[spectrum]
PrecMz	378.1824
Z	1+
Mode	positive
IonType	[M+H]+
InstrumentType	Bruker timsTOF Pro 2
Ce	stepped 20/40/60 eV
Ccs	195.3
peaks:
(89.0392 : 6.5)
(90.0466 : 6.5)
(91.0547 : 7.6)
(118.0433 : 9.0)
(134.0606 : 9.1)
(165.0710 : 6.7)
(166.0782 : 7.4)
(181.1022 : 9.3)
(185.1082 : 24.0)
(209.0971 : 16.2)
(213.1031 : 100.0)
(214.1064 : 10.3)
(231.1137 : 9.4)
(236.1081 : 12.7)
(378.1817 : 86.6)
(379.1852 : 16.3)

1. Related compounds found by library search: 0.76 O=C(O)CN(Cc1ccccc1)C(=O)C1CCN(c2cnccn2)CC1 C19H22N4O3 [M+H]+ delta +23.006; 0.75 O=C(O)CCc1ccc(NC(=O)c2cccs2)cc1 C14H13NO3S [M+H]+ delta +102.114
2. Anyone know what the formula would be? C22H23N3O3
3. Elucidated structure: Cc1cc(C)n(Cc2cccc(C(=O)NC(Cc3ccccc3)C(=O)O)c2)n1
